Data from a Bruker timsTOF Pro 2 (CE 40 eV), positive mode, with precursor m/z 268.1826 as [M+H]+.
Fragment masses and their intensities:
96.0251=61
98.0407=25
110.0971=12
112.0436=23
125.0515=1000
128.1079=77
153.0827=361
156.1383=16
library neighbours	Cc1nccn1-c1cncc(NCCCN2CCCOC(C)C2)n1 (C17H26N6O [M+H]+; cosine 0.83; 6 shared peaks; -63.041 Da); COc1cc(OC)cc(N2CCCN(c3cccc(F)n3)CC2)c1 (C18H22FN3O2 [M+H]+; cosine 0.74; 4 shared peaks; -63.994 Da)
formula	C14H22FN3O
fragments	153.0827 C8H10FN2+, 128.1079 C7H14NO+, 125.0515 C6H6FN2+, 96.0251 C5H3FN+
smiles	CC1CN(CCCNc2ccc(F)cn2)CC(C)O1
name	N-[3-(2,6-dimethylmorpholin-4-yl)propyl]-5-fluoropyridin-2-amine
